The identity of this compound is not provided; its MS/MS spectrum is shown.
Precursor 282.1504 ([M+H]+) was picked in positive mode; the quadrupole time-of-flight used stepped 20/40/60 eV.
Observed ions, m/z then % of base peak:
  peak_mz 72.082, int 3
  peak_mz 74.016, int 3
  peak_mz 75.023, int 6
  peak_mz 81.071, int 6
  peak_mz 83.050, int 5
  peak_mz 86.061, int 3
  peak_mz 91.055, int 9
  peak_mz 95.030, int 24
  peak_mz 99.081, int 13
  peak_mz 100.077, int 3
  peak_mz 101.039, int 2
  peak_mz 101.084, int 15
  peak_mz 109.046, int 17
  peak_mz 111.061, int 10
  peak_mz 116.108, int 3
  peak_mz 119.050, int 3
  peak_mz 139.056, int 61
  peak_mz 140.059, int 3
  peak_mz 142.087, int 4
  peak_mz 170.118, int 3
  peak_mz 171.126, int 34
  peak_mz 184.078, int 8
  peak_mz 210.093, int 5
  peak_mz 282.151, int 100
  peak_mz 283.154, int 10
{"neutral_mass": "281.1427", "fragments": "171.126 C9H17NO2+; 139.056 C8H8FO+; 95.030 C6H4F+", "formula": "C15H20FNO3", "smiles": "CC(Oc1cccc(F)c1)C(=O)NC(C)C1CCOC1", "name": "2-(3-fluorophenoxy)-N-[1-(oxolan-3-yl)ethyl]propanamide"}
